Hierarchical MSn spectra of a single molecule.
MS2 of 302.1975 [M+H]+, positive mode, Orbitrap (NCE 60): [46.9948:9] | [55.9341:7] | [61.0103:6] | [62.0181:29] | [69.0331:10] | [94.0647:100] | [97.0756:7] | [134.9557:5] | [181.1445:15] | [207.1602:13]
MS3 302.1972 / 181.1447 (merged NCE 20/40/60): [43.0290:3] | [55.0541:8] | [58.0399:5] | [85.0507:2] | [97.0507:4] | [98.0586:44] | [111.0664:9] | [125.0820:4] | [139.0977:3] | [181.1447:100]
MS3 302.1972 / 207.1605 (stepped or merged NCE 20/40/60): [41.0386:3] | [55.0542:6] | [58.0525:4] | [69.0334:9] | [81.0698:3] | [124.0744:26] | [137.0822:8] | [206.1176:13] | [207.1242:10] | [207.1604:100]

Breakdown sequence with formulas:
C16H24N5O+, minus C7H7NO gives C9H17N4+
C16H24N5O+, minus C5H5NO gives C11H19N4+
formula: C16H23N5O
smiles: CC(C(=O)Nc1n[nH]c(CCC2CCCC2)n1)n1cccc1
